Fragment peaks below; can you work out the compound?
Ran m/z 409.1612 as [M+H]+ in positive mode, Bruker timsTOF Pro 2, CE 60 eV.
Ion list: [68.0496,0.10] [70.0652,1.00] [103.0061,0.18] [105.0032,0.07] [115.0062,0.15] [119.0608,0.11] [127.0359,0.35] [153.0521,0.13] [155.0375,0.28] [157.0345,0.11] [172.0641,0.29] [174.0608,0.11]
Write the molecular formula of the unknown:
C20H23ClF2N4O
In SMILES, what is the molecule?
O=C(NCC1(c2cccc(F)c2F)CCCC1)N1CCC(n2cc(Cl)cn2)C1
